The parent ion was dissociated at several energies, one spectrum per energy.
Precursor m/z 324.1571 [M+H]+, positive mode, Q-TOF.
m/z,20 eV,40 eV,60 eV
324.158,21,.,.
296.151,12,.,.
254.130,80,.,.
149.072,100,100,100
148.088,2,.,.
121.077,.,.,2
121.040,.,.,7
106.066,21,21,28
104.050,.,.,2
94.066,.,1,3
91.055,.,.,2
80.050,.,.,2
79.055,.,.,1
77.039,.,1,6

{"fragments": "254.130 C15H16N3O+, 149.072 C8H9N2O+, 106.066 C7H8N+", "formula": "C16H17N7O", "smiles": "O=C(Nc1ccc(Cc2nnn[nH]2)cc1)c1[nH]nc2c1CCCC2"}
